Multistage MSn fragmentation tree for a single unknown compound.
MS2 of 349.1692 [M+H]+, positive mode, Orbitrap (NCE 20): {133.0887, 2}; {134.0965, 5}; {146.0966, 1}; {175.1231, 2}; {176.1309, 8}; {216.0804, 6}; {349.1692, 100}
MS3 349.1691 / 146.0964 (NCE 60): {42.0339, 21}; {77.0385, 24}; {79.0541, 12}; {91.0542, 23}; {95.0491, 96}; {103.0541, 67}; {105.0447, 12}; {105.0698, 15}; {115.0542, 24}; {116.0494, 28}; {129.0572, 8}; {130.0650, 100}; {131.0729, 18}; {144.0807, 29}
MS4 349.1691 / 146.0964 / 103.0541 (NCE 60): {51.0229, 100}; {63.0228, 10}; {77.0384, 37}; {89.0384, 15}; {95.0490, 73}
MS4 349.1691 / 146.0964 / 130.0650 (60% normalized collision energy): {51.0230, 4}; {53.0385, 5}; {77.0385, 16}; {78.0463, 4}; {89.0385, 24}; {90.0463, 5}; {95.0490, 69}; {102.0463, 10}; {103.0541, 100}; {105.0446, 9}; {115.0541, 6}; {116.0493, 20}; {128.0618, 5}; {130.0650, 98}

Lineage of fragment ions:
C17H25N4O2S+, minus C7H13N3O2S gives C10H12N+, minus C2H5N gives C8H7+
C17H25N4O2S+, minus C7H13N3O2S gives C10H12N+, minus CH4 gives C9H8N+
- Predicted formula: C17H24N4O2S
- Top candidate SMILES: c1(C2CN(C)CCN2S(=O)(=O)c2cnn(C(C)C)c2)ccccc1
